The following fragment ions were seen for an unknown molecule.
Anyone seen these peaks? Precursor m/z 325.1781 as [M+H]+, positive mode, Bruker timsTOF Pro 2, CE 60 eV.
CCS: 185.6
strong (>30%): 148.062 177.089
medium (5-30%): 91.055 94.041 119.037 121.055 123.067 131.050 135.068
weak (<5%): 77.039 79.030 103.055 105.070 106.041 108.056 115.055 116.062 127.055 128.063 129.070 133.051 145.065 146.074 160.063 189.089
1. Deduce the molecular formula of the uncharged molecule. C17H20N6O
2. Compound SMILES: COc1ccc(C2CCN(c3nc(N)c4cnn(C)c4n3)C2)cc1
